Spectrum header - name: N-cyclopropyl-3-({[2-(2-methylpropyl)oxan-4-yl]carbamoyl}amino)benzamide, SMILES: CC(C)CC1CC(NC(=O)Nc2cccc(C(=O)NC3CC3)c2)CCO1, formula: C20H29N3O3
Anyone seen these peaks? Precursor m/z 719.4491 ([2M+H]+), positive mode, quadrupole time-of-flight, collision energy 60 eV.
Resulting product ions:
(81.0707 7) <C6H9+>
(95.0856 6) <C7H11+>
(123.1174 12) <C9H15+>
(139.1126 12) <C9H15O+>
(141.1275 6) <C9H17O+>
(146.0245 19) <C8H4NO2+>
(158.1548 18) <C9H20NO+>
(163.0509 100) <C8H7N2O2+>
(220.1084 19) <C11H14N3O2+>
(303.1714 37) <C17H23N2O3+>
(342.2170 4) <C20H28N3O2+>
(360.2289 9) <C20H30N3O3+>
